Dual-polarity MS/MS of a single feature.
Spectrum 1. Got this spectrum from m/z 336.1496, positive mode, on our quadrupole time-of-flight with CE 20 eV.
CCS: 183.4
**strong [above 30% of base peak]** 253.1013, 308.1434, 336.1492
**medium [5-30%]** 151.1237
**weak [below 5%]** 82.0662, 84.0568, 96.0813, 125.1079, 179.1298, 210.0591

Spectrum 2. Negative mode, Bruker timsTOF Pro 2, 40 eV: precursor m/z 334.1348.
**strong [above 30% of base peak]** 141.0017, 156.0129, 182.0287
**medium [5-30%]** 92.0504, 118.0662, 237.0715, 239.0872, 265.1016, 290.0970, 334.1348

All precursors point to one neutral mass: 335.1423 from 336.1496 as [M+H]+; 335.1421 from 334.1348 as [M-H]-.
Elemental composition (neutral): C15H21N5O2S. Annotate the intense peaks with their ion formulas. from the [M-H]- precursor, 239.0872 C11H15N2O2S-; 237.0715 C11H13N2O2S-; 182.0287 C8H8NO2S-; 156.0129 C6H6NO2S-; 141.0017 C6H5O2S-. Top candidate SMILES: Cn1nncc1CN1CCC(NS(=O)(=O)c2ccccc2)CC1.
